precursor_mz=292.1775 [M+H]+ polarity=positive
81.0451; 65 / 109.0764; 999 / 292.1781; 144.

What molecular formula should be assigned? C14H21N5O2
Top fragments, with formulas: 109.0764 C6H9N2+, 81.0451 C4H5N2+
Neutral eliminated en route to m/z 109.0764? C8H13N3O2
What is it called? [(1-ethyl-1H-pyrazol-5-yl)methyl]({[(2R,5S)-5-(3-methyl-1,2,4-oxadiazol-5-yl)oxolan-2-yl]methyl})amine
Resolved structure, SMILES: CCn1nccc1CNCC1CCC(c2nc(C)no2)O1
Instrument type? Bruker timsTOF Pro 2
Collision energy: 20 eV
CCS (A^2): 166.4
